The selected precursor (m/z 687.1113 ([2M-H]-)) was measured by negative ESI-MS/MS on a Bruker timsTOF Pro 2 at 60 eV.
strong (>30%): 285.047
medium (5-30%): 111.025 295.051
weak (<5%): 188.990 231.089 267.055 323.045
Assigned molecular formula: C12H13FN4O5S. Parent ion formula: C24H25F2N8O10S2-. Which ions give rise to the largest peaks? 295.051 C11H11N4O4S-; 285.047 C10H10FN4O3S-. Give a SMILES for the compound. Cn1ncnc1CNS(=O)(=O)c1ccc(OCC(=O)O)c(F)c1.
